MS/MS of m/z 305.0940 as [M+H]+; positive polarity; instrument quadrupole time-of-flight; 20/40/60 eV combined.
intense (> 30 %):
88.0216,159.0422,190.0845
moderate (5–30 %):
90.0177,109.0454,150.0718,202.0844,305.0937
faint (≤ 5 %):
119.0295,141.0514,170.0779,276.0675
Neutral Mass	304.0857
Formula	C13H15F3N2OS
Name	(4S)-N-methyl-N-{[2-(trifluoromethyl)phenyl]methyl}-1,3-thiazolidine-4-carboxamide
Smiles	S1CNC(C(=O)N(C)Cc2ccccc2C(F)(F)F)C1
